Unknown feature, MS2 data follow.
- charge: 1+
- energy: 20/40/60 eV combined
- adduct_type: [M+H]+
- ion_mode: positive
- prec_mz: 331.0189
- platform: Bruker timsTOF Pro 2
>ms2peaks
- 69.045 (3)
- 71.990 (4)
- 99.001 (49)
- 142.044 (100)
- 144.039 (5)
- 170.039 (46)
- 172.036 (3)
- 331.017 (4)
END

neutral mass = 330.0109
precursor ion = C12H13Cl2N4OS+
formula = C12H12Cl2N4OS
groups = amide, aniline nitrogen, benzene ring, aryl chloride
smiles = CN(CC(=O)Nc1c(Cl)cccc1Cl)c1nnc(C)s1
